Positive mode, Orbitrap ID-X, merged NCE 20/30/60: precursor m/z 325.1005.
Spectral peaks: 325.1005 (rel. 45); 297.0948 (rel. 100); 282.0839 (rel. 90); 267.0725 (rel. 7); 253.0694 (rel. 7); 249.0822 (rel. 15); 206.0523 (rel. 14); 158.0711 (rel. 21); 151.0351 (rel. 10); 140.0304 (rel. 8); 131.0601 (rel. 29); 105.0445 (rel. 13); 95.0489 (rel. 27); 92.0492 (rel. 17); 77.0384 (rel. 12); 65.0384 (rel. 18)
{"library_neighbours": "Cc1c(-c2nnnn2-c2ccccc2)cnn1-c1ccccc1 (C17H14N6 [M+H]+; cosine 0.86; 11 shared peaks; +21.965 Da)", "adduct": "[M+H]+", "candidate_formulas": "C12H15F3N2O5 (-0.3 ppm), C16H10F2N6 (-0.9 ppm), C12H21ClF4OS (-1.7 ppm); 35 CHNOPSFCl formulas within 5 ppm", "formula": "C16H10F2N6", "groups": "benzene ring; pyrazole; aryl fluoride", "smiles": "Fc1cc(F)cc(-c2[nH]ncc2-c2nnnn2-c2ccccc2)c1", "name": "5-[5-(3,5-difluorophenyl)-1H-pyrazol-4-yl]-1-phenyl-1H-tetraazole"}
